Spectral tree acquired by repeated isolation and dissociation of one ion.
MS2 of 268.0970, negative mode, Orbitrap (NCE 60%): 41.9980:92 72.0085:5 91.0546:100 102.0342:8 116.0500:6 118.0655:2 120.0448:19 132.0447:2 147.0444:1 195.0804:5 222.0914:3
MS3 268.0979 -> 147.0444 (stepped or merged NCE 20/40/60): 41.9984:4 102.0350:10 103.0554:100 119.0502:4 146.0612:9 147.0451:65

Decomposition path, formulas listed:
C16H14NO3- -(C7H7NO)-> C9H7O2-
adduct: [M-H]-
formula: C16H15NO3
np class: Amino acids and Peptides / Small peptides
smiles: O=C(NC(Cc1ccccc1)C(=O)O)c1ccccc1
name: N-Benzoyl-l-phenylalanine
reported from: Penicillium brevicompactum
